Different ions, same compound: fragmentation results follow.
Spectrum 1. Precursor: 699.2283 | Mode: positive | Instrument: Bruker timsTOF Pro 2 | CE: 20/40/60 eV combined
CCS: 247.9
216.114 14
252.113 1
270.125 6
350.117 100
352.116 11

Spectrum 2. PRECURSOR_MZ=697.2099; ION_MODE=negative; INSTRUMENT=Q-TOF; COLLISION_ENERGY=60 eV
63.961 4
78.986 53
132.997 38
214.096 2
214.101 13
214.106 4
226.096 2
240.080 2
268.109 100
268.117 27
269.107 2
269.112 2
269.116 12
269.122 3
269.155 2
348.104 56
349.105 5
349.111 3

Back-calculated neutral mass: 349.1105 from 699.2283 as [2M+H]+; 349.1086 from 697.2099 as [2M-H]-.
What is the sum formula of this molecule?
C16H19N3O4S
Which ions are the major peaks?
from the [2M+H]+ precursor, 350.117 C16H20N3O4S+; 270.125 C15H16N3O2+; 216.114 C12H14N3O+
Propose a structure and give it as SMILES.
[nH]1c(-c2cccc(NC(=O)CCS(C)(=O)=O)c2)nc(CC)cc1=O
